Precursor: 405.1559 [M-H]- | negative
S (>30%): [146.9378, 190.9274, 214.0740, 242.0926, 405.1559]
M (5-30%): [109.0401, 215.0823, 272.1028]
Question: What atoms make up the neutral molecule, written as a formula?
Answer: C22H22N4O4
Question: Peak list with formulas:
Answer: 272.1028 C14H14N3O3-, 242.0926 C13H12N3O2-, 109.0401 C5H5N2O-
Question: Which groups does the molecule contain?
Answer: amide; methoxy; benzene ring
Question: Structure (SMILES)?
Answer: O=c1ccc(C(=O)Nc2ccc(C)cc2)nn1CC(=O)NCc1ccccc1OC
Question: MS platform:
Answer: Orbitrap ID-X
Question: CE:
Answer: 20% (normalized)
